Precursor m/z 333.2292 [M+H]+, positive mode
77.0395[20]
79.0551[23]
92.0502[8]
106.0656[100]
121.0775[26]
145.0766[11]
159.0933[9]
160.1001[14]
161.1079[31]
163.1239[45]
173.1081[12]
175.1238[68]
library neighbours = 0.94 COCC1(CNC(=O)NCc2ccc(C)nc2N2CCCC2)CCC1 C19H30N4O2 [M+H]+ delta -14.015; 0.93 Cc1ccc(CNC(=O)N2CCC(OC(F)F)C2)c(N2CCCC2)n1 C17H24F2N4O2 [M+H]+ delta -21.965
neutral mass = 332.2212
formula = C18H28N4O2
precursor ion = C18H29N4O2+
fragments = 175.1238 C11H15N2+; 163.1239 C10H15N2+; 106.0656 C7H8N+
smiles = Cc1ccc(CNC(=O)NCC2CCC(O)C2)c(N2CCCC2)n1
instrument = Bruker timsTOF Pro 2
collision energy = 60 eV
ccs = 183.8
